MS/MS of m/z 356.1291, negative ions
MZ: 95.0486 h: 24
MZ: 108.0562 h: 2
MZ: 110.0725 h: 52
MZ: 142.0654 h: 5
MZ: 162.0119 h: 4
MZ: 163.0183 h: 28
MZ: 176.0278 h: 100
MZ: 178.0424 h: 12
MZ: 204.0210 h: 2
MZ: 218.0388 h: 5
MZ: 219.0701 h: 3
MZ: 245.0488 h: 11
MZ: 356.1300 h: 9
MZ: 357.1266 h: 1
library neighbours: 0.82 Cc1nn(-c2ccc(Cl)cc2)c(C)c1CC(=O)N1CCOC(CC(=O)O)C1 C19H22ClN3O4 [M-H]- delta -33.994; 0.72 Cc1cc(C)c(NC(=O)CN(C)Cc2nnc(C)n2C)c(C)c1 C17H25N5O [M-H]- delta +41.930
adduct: [M-H]-
formula: C18H20ClN5O
precursor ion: C18H19ClN5O-
smiles: Cc1cc(NC(=O)Cc2c(C)nn(-c3ccc(Cl)cc3)c2C)n(C)n1
instrument: Bruker timsTOF Pro 2
collision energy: 40 eV
ccs: 196.0
